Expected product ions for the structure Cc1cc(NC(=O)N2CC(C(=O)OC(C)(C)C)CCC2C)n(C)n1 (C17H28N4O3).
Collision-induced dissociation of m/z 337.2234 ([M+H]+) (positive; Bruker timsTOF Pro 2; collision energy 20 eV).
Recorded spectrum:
>30% at m/z 144.1028 [C7H14NO2+]; 138.0672 [C6H8N3O+]; 337.2245 [C17H29N4O3+].
5-30% at m/z 281.1615 [C13H21N4O3+]; 200.1654 [C11H22NO2+].
<5% at m/z 126.0922 [C7H12NO+].
